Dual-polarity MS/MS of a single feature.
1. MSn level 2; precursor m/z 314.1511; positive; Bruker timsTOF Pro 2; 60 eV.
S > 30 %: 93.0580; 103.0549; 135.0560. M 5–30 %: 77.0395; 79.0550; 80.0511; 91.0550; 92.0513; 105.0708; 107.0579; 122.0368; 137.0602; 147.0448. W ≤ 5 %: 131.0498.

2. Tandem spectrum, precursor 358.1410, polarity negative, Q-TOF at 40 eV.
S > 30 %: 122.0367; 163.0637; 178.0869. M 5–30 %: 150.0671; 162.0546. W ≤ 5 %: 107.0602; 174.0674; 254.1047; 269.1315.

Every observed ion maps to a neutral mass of 313.1438 from 314.1511 as [M+H]+, 313.1428 from 358.1410 as [M+HCOO]-.
Elemental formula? C17H19N3O3. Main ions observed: from the [M+HCOO]- precursor, 178.0869 C10H12NO2-, 163.0637 C9H9NO2-, 162.0546 C9H8NO2-, 150.0671 C7H8N3O-. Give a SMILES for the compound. COc1cccc2c1OCC(NC(=O)NCc1cccnc1)C2.
